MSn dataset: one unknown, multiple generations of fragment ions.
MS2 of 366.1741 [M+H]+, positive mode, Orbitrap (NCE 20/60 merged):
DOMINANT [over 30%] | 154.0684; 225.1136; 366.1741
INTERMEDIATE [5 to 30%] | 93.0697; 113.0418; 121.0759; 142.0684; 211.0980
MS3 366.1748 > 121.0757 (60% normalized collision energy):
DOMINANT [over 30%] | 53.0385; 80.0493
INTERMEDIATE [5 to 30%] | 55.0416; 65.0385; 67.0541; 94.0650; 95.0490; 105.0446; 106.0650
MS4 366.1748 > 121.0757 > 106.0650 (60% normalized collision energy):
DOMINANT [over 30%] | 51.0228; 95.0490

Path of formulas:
C20H24N5S+ -(C13H15N3S)-> C7H9N2+ -(HN)-> C7H8N+
FORMULA	C20H23N5S
SMILES	CC(C)(C)c1csc(CNc2nc(-c3cccnc3)nc3c2CCC3)n1
